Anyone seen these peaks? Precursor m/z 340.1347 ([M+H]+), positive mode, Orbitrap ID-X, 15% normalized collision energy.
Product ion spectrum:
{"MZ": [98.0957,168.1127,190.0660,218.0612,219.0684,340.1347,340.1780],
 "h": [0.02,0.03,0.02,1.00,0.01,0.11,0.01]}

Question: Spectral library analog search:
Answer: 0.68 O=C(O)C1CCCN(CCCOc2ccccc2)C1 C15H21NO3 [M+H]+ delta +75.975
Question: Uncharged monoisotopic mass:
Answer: 339.1271
Question: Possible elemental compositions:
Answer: C11H20F2N5O3P (+0.7 ppm), C20H18FNO3 (+1.0 ppm), C15H21F4NOS (-1.7 ppm); 30 CHNOPSFCl formulas within 5 ppm
Question: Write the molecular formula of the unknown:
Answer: C20H18FNO3
Question: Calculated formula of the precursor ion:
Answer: C20H19FNO3+
Question: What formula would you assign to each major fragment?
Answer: 218.0612 C12H9FNO2+
Question: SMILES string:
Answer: Cc1ccc(OCc2ccc(C(=O)Nc3ccc(F)cc3)o2)cc1C
